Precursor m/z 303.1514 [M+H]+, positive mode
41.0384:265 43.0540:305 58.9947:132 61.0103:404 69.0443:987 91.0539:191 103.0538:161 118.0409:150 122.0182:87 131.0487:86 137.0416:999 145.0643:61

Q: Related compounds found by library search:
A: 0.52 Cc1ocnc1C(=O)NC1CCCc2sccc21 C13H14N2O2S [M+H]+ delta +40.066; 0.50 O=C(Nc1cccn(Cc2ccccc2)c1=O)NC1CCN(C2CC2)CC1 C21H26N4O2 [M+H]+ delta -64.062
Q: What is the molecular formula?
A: C17H22N2OS
Q: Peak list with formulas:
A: 137.0416 C8H9S+; 69.0443 C3H5N2+; 43.0540 C3H7+
Q: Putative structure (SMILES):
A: CCCCCOc1ccccc1C(=CSC)n1ccnc1
Q: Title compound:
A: Neticonazole
Q: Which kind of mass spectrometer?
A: Orbitrap ID-X
Q: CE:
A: 60% (normalized)
